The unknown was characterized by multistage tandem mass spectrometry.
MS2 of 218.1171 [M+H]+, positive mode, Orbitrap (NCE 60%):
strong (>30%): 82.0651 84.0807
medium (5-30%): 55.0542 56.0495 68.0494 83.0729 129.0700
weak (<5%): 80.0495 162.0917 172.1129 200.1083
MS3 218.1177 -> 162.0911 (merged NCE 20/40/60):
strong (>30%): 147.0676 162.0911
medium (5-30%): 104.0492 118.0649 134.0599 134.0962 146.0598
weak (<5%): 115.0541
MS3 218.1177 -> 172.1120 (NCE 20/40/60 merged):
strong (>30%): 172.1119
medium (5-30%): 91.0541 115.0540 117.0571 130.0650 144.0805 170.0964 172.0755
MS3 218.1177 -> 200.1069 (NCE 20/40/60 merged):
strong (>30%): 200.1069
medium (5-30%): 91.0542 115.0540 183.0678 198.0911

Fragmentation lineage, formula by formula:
C13H16NO2+ -(C3H4O)-> C10H12NO+
C13H16NO2+ -(CH2O2)-> C12H14N+
C13H16NO2+ -(H2O)-> C13H14NO+
Formula	C13H15NO2
Class	Organoheterocyclic compounds > Indolizidines
Np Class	Alkaloids / Lysine alkaloids / Quinolizidine alkaloids
Smiles	O=C1C=C2C=CC3CC2(O1)C1CCCCN31
Reported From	Flueggea suffruticosa, Flueggea virosa, Margaritaria indica, Margaritaria discoidea
